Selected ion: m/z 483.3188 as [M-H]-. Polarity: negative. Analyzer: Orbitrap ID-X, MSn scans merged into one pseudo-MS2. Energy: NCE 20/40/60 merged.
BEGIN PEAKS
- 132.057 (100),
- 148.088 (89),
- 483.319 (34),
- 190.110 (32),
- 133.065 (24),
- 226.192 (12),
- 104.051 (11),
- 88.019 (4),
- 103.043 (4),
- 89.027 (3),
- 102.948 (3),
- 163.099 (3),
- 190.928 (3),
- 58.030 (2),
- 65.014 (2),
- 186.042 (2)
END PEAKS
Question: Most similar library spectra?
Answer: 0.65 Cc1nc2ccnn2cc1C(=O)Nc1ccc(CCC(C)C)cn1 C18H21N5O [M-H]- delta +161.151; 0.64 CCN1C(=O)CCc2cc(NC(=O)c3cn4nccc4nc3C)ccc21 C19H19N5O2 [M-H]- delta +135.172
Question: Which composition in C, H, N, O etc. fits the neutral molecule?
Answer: C25H40N8O2
Question: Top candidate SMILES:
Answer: CC(=O)NC1CC(NC(C)(C)C)CCC1N1CCC(Nc2ncnc3cc(C(C)(C)C)nn23)C1=O
